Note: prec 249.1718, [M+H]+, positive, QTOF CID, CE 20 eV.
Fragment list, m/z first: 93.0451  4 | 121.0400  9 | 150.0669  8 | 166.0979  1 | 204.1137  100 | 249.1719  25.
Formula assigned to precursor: C13H21N4O+. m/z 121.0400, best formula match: C6H5N2O+. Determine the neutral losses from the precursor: C2H7N (dimethylamine or ethylamine) to 204.1137. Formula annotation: C13H20N4O. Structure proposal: CN(C)C1CCCN(C(=O)c2cccc(N)n2)C1. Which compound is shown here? 6-[3-(dimethylamino)piperidine-1-carbonyl]pyridin-2-amine.
